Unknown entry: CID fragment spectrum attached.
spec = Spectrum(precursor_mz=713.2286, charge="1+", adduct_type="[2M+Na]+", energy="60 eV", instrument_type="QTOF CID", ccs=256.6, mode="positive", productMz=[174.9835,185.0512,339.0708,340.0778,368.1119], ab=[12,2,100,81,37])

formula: C19H20FNO2S
smiles: CCS(=O)c1ccccc1C(=O)NC1CC(c2ccc(F)cc2)C1
